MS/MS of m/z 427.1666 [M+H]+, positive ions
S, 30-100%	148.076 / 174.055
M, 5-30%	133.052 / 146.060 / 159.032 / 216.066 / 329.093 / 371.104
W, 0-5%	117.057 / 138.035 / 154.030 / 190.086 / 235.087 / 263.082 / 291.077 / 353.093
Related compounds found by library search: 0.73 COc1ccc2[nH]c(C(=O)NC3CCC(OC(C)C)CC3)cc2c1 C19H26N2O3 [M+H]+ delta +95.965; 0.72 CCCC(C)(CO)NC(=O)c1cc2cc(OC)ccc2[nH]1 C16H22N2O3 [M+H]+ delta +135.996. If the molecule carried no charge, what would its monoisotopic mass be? 426.1591. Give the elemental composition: C23H23FN2O5. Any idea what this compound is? CBP/p300-IN-1. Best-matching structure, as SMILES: COc1ccc2c(c1)c(C(=O)Nc1cc(C(=O)OC(C)(C)C)ccc1F)cn2C(C)=O. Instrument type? Orbitrap ID-X, MSn scans merged into one pseudo-MS2. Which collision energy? merged NCE 15/20/40/60.
